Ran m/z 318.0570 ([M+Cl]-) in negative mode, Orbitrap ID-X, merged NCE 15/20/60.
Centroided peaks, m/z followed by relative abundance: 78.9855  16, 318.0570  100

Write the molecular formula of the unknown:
C13H17NO4S
Functional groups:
amide; sulfone; benzene ring
2D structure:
Cc1ccc(C(=O)NC2CCOC2)cc1S(C)(=O)=O
